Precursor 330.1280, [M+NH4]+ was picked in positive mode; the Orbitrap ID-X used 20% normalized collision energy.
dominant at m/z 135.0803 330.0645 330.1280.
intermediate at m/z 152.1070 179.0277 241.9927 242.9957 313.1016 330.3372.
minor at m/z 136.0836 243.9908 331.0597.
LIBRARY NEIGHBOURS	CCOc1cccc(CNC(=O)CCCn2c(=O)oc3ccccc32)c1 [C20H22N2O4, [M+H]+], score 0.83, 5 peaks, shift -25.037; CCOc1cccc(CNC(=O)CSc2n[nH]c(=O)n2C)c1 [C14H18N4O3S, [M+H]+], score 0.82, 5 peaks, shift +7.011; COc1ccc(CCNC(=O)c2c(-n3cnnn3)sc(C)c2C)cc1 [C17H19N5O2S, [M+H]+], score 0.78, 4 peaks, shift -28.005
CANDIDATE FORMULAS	C14H17FN2O3S (-0.7 ppm), C8H18FN6O2PS (+2.6 ppm), C17H16N2O2S (+3.0 ppm); 26 CHNOPSFCl formulas within 5 ppm
FORMULA	C17H16N2O2S
FRAGMENTS	313.1016 C17H17N2O2S+
SMILES	Cc1ccccc1NC(=O)NCc1ccc(-c2cccs2)o1
